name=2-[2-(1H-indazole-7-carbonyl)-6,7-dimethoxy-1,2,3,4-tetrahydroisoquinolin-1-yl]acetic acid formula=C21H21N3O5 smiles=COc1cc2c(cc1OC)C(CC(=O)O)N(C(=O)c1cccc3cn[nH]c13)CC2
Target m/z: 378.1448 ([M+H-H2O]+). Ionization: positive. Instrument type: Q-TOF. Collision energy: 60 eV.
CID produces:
m/z 145.040; RelativeIntensity 100; ann C8H5N2O+,
m/z 117.044; RelativeIntensity 87; ann C7H5N2+,
m/z 90.034; RelativeIntensity 53,
m/z 127.050; RelativeIntensity 25,
m/z 83.060; RelativeIntensity 18,
m/z 142.064; RelativeIntensity 17; ann C10H8N+,
m/z 174.067; RelativeIntensity 10; ann C9H8N3O+,
m/z 90.032; RelativeIntensity 9,
m/z 174.054; RelativeIntensity 9; ann C10H8NO2+,
m/z 211.106; RelativeIntensity 8,
m/z 192.098; RelativeIntensity 6,
m/z 131.061; RelativeIntensity 6,
m/z 199.114; RelativeIntensity 5
CCS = 189.3
